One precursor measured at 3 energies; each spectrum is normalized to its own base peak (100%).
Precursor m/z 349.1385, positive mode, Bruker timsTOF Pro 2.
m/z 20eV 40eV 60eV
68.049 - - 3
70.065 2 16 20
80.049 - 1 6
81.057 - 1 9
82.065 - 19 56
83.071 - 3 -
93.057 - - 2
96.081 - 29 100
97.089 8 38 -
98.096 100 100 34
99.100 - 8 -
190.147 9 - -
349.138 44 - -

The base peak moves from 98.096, C6H12N+, at the lowest energy to 96.081, C6H10N+, at the highest.
So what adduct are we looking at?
[M+H]+
Base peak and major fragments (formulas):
98.096 C6H12N+; 97.089 C6H11N+; 96.081 C6H10N+; 82.065 C5H8N+; 70.065 C4H8N+
Molecular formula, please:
C18H21FN2O2S
What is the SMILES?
CN1CCC(N(c2ccccc2)S(=O)(=O)c2cccc(F)c2)CC1
